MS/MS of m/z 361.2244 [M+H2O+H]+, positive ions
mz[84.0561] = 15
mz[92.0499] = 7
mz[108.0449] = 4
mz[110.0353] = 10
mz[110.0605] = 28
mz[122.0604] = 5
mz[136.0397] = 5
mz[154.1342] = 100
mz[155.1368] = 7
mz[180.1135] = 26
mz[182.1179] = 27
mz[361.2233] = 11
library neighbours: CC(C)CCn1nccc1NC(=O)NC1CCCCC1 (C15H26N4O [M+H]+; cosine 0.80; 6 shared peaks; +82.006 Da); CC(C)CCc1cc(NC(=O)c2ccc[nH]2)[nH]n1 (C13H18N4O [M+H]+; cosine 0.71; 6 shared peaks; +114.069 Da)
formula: C19H26N4O2
fragments: 180.1135 C9H14N3O+, 154.1342 C8H16N3+, 84.0561 C3H6N3+
smiles: CC(C)CCn1ccc(NC(=O)N2Cc3ccccc3OCC2C)n1
instrument: Bruker timsTOF Pro 2
collision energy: stepped 20/40/60 eV
ccs: 194.5
